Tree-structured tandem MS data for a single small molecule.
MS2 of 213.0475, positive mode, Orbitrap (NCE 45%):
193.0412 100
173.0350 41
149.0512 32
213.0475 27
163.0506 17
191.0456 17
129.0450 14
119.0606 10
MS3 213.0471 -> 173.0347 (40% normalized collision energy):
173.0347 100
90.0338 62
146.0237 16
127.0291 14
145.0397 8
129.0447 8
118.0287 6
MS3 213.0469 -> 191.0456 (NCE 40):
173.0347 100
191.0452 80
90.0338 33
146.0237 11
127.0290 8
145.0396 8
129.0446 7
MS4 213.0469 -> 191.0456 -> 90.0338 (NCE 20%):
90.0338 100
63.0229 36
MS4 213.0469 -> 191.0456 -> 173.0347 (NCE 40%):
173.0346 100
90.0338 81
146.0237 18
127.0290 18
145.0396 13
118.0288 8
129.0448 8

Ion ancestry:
C9H7F2N2O2+ -(F2H2)-> C9H5N2O2+
Anyone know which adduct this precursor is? [M+H]+
MolecularFormula: C9H6F2N2O2
Annotated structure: c1(C(=O)O)ccc2nc(C(F)F)[nH]c2c1
